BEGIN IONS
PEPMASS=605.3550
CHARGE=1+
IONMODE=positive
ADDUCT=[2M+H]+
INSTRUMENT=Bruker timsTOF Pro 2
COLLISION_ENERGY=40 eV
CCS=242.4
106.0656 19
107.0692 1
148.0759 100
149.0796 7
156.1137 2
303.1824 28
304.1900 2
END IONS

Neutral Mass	302.1743
Formula	C16H22N4O2
Precursor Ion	C32H45N8O4+
Smiles	CC(=O)Nc1ccc(CNc2nnc(CC(C)(C)C)o2)cc1
